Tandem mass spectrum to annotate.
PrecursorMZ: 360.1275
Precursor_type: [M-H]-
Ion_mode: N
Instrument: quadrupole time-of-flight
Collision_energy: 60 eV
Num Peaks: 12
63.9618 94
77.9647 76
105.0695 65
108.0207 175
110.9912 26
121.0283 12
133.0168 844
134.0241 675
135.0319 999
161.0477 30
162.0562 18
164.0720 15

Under [M-H]-, neutral M equals 360.1275 + 1.0073 = 361.1348 Da.
Formula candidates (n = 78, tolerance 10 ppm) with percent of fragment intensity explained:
C19H23NO4S 0.0 ppm, 100%
C12H23N7O2S2 -1.9 ppm, 100%
C14H24ClN5O2S +2.4 ppm, 100%
Fragment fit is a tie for C19H23NO4S and C12H23N7O2S2. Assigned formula C19H23NO4S (0.0 ppm, RDBE 9).
The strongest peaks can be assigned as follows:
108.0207 C6H4O2-, loss of C13H18NO2S
105.0695 C8H9-, loss of C11H13NO4S
77.9647 NO2S-, loss of C19H22O2
63.9618 O2S-, loss of C19H22NO2
Give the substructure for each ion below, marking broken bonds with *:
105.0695 *Cc1ccccc1C
77.9647 *NS(*)(=O)=O
So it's CCOc1ccc2c(c1)C(NS(=O)(=O)Cc1ccccc1C)CCO2, which fits C19H23NO4S.
